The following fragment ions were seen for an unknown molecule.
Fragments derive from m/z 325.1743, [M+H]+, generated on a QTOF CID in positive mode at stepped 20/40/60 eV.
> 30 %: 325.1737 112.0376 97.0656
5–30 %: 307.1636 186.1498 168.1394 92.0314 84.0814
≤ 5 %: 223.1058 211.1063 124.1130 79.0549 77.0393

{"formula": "C14H23F3N2O3", "smiles": "CC1(C)CN(C(=O)CNCC(F)(F)F)CC2(CCCOC2)O1"}
